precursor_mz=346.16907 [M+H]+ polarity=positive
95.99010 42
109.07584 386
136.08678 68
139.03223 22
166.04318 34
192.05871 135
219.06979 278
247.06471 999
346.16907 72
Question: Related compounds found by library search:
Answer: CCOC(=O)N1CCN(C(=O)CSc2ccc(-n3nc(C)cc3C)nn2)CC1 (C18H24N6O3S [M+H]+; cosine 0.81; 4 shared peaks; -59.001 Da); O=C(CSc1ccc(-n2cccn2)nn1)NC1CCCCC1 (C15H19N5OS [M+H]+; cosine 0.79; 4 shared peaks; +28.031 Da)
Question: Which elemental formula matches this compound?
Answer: C17H23N5OS
Question: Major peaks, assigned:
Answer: 247.06471 C11H11N4OS+; 219.06979 C10H11N4S+; 192.05871 C9H10N3S+; 166.04318 C7H8N3S+; 95.99010 C4H2NS+
Question: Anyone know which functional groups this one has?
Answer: amide; thioether; pyrazole; pyrimidine
Question: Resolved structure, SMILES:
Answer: Cc1cc(C)n(-c2cc(SCC(=O)NC3CCCCC3)ncn2)n1
Question: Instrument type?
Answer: Orbitrap ID-X
Question: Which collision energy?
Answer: stepped or merged NCE 20/30/60
